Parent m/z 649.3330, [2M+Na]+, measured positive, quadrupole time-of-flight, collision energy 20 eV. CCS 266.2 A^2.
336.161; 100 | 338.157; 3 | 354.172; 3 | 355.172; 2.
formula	C16H27NO3S
